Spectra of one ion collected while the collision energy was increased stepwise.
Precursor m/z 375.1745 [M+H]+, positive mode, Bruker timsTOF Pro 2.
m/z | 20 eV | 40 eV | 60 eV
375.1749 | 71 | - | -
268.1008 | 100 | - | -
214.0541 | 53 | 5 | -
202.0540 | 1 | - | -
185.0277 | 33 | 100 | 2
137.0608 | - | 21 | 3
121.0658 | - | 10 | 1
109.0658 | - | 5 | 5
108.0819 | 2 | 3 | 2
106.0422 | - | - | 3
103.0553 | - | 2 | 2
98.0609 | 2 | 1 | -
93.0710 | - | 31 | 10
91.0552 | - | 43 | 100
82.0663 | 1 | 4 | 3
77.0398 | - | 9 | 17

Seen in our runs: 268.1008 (C13H18NO3S+) tops the low-energy scan, 91.0552 (C7H7+) tops the high-energy scan.
Fragments: 268.1008 C13H18NO3S+; 214.0541 C9H12NO3S+; 185.0277 C8H9O3S+; 93.0710 C7H9+; 91.0552 C7H7+; 77.0398 C6H5+
Formula: C20H26N2O3S
Name: 1-(2-methoxy-5-methylbenzenesulfonyl)-N-(3-methylphenyl)piperidin-4-amine
Smiles: COc1ccc(C)cc1S(=O)(=O)N1CCC(Nc2cccc(C)c2)CC1
